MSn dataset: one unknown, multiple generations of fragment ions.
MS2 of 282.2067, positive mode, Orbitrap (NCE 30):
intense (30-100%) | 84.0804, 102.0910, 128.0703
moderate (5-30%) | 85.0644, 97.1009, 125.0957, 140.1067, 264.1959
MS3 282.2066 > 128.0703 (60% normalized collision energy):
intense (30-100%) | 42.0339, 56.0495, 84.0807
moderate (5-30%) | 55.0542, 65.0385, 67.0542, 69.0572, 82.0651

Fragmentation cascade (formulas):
C16H28NO3+ -(C10H18O)-> C6H10NO2+
ADDUCT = [M+H]+
FORMULA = C16H27NO3
SMILES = C(CCCC=CC)C(=O)C(C)C(=O)N1CCCC1CO
